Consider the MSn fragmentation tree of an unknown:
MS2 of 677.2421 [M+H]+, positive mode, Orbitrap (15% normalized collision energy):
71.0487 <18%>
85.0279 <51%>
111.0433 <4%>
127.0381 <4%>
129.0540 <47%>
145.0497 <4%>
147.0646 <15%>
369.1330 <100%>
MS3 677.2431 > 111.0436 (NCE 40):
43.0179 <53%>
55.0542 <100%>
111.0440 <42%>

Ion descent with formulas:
C33H41O15+ -(C27H34O13)-> C6H7O2+
{"formula": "C33H40O15", "name": "Sagittatoside A", "smiles": "COc1ccc(-c2oc3c(CC=C(C)C)c(O)cc(O)c3c(=O)c2OC2OC(C)C(O)C(O)C2OC2OC(CO)C(O)C(O)C2O)cc1", "main_genus": "Epimedium"}
